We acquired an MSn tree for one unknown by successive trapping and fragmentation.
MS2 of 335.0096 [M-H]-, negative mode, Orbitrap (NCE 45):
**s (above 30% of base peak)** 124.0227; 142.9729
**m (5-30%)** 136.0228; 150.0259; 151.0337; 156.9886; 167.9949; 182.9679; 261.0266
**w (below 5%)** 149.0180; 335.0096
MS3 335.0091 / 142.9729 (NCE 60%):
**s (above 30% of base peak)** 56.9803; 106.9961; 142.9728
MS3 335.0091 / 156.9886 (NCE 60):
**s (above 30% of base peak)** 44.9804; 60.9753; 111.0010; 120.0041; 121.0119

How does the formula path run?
C15H12ClN2OS2-, minus C9H8N2OS gives C6H4ClS-
C15H12ClN2OS2-, minus C8H6N2OS gives C7H6ClS-
Q: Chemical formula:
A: C15H13ClN2OS2
Q: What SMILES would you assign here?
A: Cc1sc(NC(=O)CSc2ccc(Cl)cc2)c(C#N)c1C
